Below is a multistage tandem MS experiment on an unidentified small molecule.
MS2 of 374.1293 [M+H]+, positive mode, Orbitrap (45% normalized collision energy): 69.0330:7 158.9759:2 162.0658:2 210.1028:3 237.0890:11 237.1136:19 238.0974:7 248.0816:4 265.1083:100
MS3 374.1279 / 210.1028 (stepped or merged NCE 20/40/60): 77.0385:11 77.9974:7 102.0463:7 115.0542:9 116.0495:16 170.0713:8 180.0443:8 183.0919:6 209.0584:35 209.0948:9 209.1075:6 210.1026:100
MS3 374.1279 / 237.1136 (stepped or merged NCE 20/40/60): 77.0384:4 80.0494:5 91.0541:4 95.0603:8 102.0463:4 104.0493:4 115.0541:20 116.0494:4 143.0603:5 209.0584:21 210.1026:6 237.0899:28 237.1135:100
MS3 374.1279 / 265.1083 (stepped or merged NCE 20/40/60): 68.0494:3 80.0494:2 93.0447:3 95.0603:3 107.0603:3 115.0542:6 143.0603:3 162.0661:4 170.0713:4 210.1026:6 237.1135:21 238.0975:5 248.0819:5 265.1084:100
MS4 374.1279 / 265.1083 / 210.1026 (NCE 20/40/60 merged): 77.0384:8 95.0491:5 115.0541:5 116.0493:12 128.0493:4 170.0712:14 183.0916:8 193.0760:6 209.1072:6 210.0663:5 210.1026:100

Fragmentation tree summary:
C17H20N5O3S+, minus C4H8N2O3S gives C13H12N3+
C17H20N5O3S+, minus C3H7NO3S gives C14H13N4+
C17H20N5O3S+, minus C2H7NO2S gives C15H13N4O+, minus C2HNO gives C13H12N3+
Predicted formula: C17H19N5O3S. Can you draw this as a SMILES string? CN(C)S(=O)(=O)N1CCc2c(nc3cc(-c4ccccc4)[nH]n3c2=O)C1. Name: N~6~,N~6~-DIMETHYL-9-OXO-2-PHENYL-5,7,8,9-TETRAHYDROPYRAZOLO[1,5-A]PYRIDO[3,4-D]PYRIMIDINE-6(1H)-SULFONAMIDE.
